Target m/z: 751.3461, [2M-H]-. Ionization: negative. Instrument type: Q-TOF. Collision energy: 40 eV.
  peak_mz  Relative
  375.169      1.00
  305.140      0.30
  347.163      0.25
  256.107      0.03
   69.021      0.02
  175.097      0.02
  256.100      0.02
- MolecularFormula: C19H20N8O
- Proposed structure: CC(C)n1ncc2cc(NC(=O)C(Cc3ccccc3)n3cnnn3)cnc21
